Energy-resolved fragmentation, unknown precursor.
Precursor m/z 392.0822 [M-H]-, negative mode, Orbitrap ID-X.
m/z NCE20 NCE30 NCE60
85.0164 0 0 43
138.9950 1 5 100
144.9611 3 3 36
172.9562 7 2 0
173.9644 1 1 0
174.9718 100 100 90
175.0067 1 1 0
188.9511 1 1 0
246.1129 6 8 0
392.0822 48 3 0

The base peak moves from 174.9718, C7H5Cl2O-, at the lowest energy to 138.9950, C7H4ClO-, at the highest.
Question: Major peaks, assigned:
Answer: 174.9718 C7H5Cl2O-, 144.9611 C6H3Cl2-, 138.9950 C7H4ClO-, 85.0164 C3H3NO2-
Question: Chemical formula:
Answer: C20H21Cl2NO3
Question: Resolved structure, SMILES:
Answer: N(CC1(c2ccccc2)CCOCC1)C(=O)C(O)c1cc(Cl)cc(Cl)c1
